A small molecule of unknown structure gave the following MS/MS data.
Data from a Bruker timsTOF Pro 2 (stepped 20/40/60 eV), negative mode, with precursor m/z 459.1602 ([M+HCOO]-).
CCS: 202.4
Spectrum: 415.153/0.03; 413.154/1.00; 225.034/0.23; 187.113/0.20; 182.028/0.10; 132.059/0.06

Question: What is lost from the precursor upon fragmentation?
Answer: CH2O2 (formic acid from the adduct) to 413.154
Question: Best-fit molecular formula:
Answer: C22H26N2O4S
Question: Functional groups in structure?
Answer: amide, sulfonamide, benzene ring
Question: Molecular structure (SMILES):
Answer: CC(NC(=O)C1CC12CC(C)(C)Oc1ccccc12)c1cccc(S(N)(=O)=O)c1
